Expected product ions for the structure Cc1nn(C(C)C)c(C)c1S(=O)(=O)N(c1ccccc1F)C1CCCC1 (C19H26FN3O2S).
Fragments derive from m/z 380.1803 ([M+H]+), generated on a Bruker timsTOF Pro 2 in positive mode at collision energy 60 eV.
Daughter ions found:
mz,intensity,formula
96.068,100,C5H8N2+
111.048,94,
159.023,33,
95.061,26,C5H7N2+
150.072,21,C9H9FN+
138.116,19,C8H14N2+
123.092,13,C7H11N2+
110.041,9,C6H5FN+
83.029,7,
122.040,4,C7H5FN+
81.045,4,
136.056,3,C8H7FN+
141.012,3,C5H5N2OS+
270.071,3,
84.037,2,
130.065,2,C9H8N+
137.064,2,
135.049,2,
91.042,2,C6H5N+
Ion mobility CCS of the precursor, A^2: 184.7
